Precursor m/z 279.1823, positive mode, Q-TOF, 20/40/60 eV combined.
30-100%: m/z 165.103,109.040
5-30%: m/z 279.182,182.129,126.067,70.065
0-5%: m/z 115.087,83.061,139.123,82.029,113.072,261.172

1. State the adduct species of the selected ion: [M+H]+
2. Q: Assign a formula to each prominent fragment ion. 182.129 C9H16N3O+, 165.103 C9H13N2O+, 126.067 C5H8N3O+, 109.040 C5H5N2O+, 70.065 C4H8N+
3. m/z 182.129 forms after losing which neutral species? C5H7NO
4. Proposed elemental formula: C14H22N4O2
5. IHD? 6
6. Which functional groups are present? amide, lactam, pyrazole
7. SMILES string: CCCCn1cc(C(=O)NC2CCCNC2=O)c(C)n1
